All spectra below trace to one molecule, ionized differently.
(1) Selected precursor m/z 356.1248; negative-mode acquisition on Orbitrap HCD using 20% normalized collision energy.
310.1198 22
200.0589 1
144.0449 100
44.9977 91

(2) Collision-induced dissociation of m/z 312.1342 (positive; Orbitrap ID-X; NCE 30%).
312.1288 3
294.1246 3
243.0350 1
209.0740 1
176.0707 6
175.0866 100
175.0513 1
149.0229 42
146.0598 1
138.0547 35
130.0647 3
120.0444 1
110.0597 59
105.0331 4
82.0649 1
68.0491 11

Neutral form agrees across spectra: 311.1266 from 356.1248 as [M+HCOO]-; 311.1269 from 312.1342 as [M+H]+.
{"formula": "C17H17N3O3", "fragments": "from the [M+HCOO]- precursor, 310.1198 C17H16N3O3-, 144.0449 C9H6NO-", "smiles": "c1(C)noc(C)c1CC(=O)NCc1cc(-c2ccccc2)on1"}
